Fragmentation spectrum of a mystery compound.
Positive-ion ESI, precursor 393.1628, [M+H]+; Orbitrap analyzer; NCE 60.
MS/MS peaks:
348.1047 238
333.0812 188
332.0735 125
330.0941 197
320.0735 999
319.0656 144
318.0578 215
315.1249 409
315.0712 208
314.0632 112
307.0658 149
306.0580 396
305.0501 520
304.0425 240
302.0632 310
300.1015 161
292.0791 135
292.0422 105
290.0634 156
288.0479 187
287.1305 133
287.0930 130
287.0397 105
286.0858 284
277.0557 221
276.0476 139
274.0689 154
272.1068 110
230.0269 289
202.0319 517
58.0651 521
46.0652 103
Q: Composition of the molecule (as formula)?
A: C23H24N2O2S
Q: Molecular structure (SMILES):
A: CC(CN(C)C)c1ccc(-c2c(O)cc(C)c3[nH]c(=O)c4sccc4c23)cc1
